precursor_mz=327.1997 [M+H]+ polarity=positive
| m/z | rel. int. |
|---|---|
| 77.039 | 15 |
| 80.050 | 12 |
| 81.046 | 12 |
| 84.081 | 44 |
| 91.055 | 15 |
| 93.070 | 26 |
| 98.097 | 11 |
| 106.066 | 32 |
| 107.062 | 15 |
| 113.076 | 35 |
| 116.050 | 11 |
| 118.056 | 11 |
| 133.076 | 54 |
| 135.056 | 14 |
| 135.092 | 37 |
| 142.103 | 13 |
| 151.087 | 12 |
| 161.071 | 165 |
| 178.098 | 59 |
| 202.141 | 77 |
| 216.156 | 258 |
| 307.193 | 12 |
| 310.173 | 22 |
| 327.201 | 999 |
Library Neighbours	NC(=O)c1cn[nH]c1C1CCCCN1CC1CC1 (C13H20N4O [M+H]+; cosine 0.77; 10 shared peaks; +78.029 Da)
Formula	C16H24F2N4O
Fragments	216.156 C12H20F2N+; 202.141 C11H18F2N+; 178.098 C9H12N3O+; 161.071 C9H9N2O+; 133.076 C8H9N2+
Diagnostic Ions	84.081 = tetrahydropyridinium (piperidine type)
Smiles	NC(=O)c1cn[nH]c1C1CCCCN1CC1CCC(F)(F)CC1
Instrument	Bruker timsTOF Pro 2
Collision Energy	20/40/60 eV combined
Ccs	175.8
